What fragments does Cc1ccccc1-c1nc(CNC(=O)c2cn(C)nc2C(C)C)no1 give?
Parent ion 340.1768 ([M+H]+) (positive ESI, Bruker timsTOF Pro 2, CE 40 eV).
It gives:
(151.0871 1000) (C8H11N2O+);(123.0557 157) (C6H7N2O+);(109.0400 157) (C5H5N2O+);(133.0765 122) (C8H9N2+);(123.0921 100) (C7H11N2+);(82.0290 65);(180.1135 63) (C9H14N3O+);(83.0607 54) (C4H7N2+);(119.0498 49);(95.0609 44);(143.0732 33);(92.0497 30) (C6H6N+);(173.0717 22) (C10H9N2O+);(124.0759 21);(106.0655 21) (C7H8N+);(91.0549 20) (C7H7+)
CCS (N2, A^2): 195.6
